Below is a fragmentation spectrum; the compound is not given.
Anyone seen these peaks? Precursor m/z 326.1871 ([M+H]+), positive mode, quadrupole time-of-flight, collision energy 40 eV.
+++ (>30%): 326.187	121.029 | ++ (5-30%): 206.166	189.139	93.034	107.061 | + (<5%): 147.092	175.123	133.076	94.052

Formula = C19H23N3O2
Smiles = O=C(NCCC1CCN(c2ccncc2)CC1)c1cccc(O)c1
Name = 3-hydroxy-N-{2-[1-(pyridin-4-yl)piperidin-4-yl]ethyl}benzamide
